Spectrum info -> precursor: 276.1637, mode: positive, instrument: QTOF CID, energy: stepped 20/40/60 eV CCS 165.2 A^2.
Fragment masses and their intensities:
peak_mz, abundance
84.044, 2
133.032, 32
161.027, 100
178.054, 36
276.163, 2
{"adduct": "[M+H]+", "formula": "C13H25NO3S", "smiles": "CCC(CC)(CC)NC(=O)CC1CCS(=O)(=O)C1"}
